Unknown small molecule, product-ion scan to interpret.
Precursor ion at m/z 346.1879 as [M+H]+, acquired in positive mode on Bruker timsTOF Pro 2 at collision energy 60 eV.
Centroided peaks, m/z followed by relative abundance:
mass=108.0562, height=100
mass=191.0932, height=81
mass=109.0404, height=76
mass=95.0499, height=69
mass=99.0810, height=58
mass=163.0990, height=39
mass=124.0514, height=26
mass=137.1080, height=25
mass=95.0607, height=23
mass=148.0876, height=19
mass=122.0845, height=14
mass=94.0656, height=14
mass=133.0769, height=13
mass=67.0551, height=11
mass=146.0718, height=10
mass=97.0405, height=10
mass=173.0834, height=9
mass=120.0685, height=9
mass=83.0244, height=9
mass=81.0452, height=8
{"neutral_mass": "345.1801", "fragments": "191.0932 C9H11N4O+; 109.0404 C5H5N2O+; 108.0562 C5H6N3+; 99.0810 C6H11O+; 95.0499 C6H7O+", "formula": "C17H23N5O3", "smiles": "C1(OC)(C(=O)N2CC(C)(c3nnc(-c4cn(C)cn4)o3)C2)CCCC1"}
